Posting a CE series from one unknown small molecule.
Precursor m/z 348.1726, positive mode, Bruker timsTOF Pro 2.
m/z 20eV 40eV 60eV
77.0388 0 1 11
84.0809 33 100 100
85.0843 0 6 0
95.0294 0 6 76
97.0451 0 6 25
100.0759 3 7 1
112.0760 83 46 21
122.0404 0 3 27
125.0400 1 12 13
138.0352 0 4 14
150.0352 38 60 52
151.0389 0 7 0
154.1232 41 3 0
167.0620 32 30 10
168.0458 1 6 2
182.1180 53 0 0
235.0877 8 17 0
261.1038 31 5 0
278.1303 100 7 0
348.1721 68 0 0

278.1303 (C14H17FN3O2+) is most intense at low collision energy but is overtaken by 84.0809 (C5H10N+) at high collision energy.
ADDUCT	[M+H]+
FRAGMENTS	278.1303 C14H17FN3O2+; 261.1038 C14H14FN2O2+; 235.0877 C12H12FN2O2+; 167.0620 C8H8FN2O+; 154.1232 C9H16NO+; 125.0400 C7H6FO+; 112.0760 C6H10NO+; 97.0451 C6H6F+
FORMULA	C18H22FN3O3
SMILES	CCCC(=O)N1CCCC(c2nc(COc3cccc(F)c3)no2)C1
